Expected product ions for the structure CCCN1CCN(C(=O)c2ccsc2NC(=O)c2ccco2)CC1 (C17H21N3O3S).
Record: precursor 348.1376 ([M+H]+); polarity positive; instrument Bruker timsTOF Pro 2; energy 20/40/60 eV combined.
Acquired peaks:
mz: 86.097,95.014,129.139,151.981,220.007,348.138
Abund: 42,528,613,205,1000,224
ion: C5H12N+,C5H3O2+,C7H17N2+,C6H2NO2S+,C10H6NO3S+,C17H22N3O3S+
Ion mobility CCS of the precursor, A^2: 177.0
